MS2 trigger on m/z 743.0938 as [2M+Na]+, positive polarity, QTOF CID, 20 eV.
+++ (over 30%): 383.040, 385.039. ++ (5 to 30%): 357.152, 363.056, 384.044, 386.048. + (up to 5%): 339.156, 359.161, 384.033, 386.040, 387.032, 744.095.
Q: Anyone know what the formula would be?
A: C14H21BrN2O2S
Q: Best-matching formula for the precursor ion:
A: C28H42Br2N4NaO4S2+
